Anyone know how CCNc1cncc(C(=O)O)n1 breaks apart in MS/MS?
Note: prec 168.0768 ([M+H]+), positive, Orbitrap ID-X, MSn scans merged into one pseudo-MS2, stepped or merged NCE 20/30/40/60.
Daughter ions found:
STRONG (> 30 %): 67.0289 95.0601 140.0817. MEDIUM (5–30 %): 56.0493 112.0505 122.0711 168.0769.
